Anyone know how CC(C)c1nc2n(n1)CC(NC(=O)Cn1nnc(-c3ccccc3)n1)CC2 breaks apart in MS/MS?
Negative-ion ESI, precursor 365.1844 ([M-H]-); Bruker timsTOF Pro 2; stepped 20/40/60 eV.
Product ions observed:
strong (>30%): 102.035 159.067 365.185
medium (5-30%): 104.050 117.046 145.052 205.109
weak (<5%): 337.175
CCS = 198.5
